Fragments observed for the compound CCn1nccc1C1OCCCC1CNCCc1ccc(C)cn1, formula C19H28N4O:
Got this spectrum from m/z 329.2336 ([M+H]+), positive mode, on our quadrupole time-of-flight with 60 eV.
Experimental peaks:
strong (>30%): 108.081 [C7H10N+] 109.077 [C6H9N2+] 120.081 [C8H10N+]
medium (5-30%): 81.045 [C4H5N2+] 92.050 [C6H6N+] 95.025 [C4H3N2O+] 123.056 [C6H7N2O+] 133.077 [C8H9N2+] 135.092 [C8H11N2+] 149.108 [C9H13N2+] 151.087 [C8H11N2O+] 181.134 [C10H17N2O+]
weak (<5%): 77.039 [C6H5+] 80.051 [C5H6N+] 94.066 [C6H8N+] 95.061 [C5H7N2+] 106.066 [C7H8N+] 119.061 [C7H7N2+] 179.118 [C10H15N2O+]
